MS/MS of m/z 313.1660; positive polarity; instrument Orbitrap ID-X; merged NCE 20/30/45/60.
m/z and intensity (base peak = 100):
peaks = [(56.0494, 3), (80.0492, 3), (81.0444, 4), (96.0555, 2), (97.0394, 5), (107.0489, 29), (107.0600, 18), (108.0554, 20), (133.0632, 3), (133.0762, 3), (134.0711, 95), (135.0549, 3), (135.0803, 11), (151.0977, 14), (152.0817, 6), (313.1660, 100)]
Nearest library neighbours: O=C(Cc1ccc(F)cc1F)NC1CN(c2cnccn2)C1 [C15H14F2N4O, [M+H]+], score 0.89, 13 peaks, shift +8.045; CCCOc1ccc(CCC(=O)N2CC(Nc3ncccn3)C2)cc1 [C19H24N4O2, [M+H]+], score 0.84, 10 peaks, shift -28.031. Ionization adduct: [M+H]+. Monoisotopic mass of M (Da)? 312.1586. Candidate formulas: C17H20N4O2 (+0.3 ppm), C14H24ClF3N2 (+2.3 ppm), C12H21ClN8 (+3.1 ppm); 16 CHNOPSFCl formulas within 5 ppm. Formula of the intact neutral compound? C17H20N4O2. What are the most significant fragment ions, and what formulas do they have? 151.0977 C7H11N4+, 134.0711 C7H8N3+, 108.0554 C5H6N3+, 107.0600 C6H7N2+, 107.0489 C7H7O+. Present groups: amide; benzene ring. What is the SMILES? O(CC)c1ccc(CC(=O)NC2CN(c3cnccn3)C2)cc1. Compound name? 2-(4-ethoxyphenyl)-N-[1-(pyrazin-2-yl)azetidin-3-yl]acetamide.
